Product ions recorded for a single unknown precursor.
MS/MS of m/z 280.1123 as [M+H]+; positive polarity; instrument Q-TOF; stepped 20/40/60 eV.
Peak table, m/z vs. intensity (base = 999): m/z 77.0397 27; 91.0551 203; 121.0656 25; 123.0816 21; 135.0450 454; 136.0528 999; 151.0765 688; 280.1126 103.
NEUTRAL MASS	279.1041
PRECURSOR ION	C13H18N3O2S+
DIAGNOSTIC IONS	91.0551 = benzyl/tropylium, 77.0397 = phenyl
FORMULA	C13H17N3O2S
RDBE	7
GROUPS	methoxy, aniline nitrogen, benzene ring
SMILES	CCc1nnc(NCc2cccc(OC)c2OC)s1
